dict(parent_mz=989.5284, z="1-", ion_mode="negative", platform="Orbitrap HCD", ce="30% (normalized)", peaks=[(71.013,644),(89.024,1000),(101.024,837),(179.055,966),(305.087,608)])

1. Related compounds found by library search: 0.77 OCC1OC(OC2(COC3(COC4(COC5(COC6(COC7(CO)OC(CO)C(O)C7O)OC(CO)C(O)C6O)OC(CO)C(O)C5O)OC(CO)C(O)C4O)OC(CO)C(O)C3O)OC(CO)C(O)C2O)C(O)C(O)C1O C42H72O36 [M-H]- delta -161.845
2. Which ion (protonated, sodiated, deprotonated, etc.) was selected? [M+HCOO]-
3. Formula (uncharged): C48H80O18
4. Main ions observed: 179.055 C6H11O6-; 101.024 C4H5O3-; 89.024 C3H5O3-; 71.013 C3H3O2-
5. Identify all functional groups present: alcohol; glycoside
6. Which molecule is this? Nepasaikosaponin k
7. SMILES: CC1OC(OC2C(COC3OC(CO)C(O)C(O)C3O)OC(OC3CCC4(C)C(CCC5(C)C4CC=C4C6CC(C)(C)CCC6(CO)C(O)CC45C)C3(C)CO)C(O)C2O)C(O)C(O)C1O
